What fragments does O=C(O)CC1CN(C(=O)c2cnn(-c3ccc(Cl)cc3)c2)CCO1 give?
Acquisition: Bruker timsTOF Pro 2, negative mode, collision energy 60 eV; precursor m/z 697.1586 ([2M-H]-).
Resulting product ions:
[
348.075 (I=100) [C16H15ClN3O4-]
304.085 (I=97) [C15H15ClN3O2-]
177.022 (I=94) [C9H6ClN2-]
126.013 (I=9)
274.076 (I=7) [C14H13ClN3O-]
177.068 (I=4)
147.056 (I=3)
154.002 (I=3)
]
Ion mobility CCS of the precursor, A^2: 239.9
